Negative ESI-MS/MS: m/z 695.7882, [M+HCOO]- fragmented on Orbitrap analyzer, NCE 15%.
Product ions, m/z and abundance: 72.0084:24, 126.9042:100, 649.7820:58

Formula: C15H12I3NO4
Class: Carboxylic acids and derivatives / Amino acids, peptides, and analogues
Np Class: Amino acids and Peptides; Small peptides
Smiles: NC(Cc1cc(I)c(Oc2ccc(O)c(I)c2)c(I)c1)C(=O)O
Name: liothyronine
Main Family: Hominidae
